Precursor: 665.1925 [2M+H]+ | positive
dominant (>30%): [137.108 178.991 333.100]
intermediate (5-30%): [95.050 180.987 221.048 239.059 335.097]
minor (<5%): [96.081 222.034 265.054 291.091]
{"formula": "C17H17ClN2O3", "fragments": "333.100 C17H18ClN2O3+; 239.059 C11H12ClN2O2+; 178.991 C9H4ClO2+; 137.108 C8H13N2+; 95.050 C6H7O+", "smiles": "O=C1CC2(CCC2)N(C(=O)c2ccc(Cl)c3occc23)CCN1", "name": "5-(7-chloro-1-benzofuran-4-carbonyl)-5,8-diazaspiro[3.6]decan-9-one", "instrument": "Bruker timsTOF Pro 2", "collision_energy": "40 eV", "ccs": "249.3"}
